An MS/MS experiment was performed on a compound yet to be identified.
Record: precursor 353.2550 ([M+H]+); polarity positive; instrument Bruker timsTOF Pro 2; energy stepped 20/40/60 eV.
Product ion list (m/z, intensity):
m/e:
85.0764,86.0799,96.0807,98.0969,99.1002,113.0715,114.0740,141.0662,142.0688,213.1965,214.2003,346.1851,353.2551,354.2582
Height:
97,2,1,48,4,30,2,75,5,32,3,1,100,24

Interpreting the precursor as [M+H]+ gives M = 353.2550 - 1.0073, i.e. 352.2477 Da.
How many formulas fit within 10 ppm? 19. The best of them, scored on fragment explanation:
C18H32N4O3 +0.8 ppm, 87%
C11H32N10OS -1.1 ppm, 66%
C13H33ClN8O +3.2 ppm, 78%
C18H32N4O3 explains the most fragment signal, so it is taken as the formula (+0.8 ppm, 5 rings plus double bonds).
Explaining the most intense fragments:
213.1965 C12H25N2O+, loss of C6H8N2O2
141.0662 C6H9N2O2+, loss of C12H24N2O
113.0715 C5H9N2O+, loss of C13H24N2O2
98.0969 C6H12N+, loss of C12H21N3O3
85.0764 C4H9N2+, loss of C14H24N2O3
Fragments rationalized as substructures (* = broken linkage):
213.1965 *N1CCC(CN2CC(C)OC(C)C2)CC1
141.0662 *C(=O)CN1CCNCC1=O
113.0715 *CN1CCNCC1=O
98.0969 *CC1CCN(*)CC1
Identified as CC1CN(CC2CCN(C(=O)CN3CCNCC3=O)CC2)CC(C)O1 (molecular formula C18H32N4O3).
